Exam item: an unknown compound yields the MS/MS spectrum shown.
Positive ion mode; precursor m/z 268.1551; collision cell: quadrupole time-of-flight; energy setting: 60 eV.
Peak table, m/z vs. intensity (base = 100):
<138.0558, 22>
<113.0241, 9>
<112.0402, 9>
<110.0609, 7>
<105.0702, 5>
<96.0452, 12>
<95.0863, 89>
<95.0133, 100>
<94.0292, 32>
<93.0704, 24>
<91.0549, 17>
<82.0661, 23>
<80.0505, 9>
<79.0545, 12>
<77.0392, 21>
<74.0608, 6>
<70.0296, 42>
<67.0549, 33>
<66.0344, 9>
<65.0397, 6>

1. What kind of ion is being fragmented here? [M+H]+
2. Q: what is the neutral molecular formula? C14H21NO4
3. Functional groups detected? carboxylic acid, amide, morpholine
4. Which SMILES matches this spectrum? C1CN(C(=O)C2CC2C(=O)O)CC2(CCCCC2)O1
